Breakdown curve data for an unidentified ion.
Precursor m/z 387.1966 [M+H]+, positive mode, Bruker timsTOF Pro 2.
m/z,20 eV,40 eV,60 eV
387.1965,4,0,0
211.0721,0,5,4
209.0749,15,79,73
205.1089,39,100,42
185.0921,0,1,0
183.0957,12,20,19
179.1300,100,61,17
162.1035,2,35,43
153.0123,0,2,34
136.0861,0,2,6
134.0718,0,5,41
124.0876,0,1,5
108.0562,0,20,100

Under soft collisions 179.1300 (C9H15N4+) leads; under hard collisions 108.0562 (C5H6N3+) leads.
Suggest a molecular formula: C19H26N6OS. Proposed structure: CCC1CCc2nc(NC(=O)NC3CCN(c4cccnn4)CC3)sc2C1.
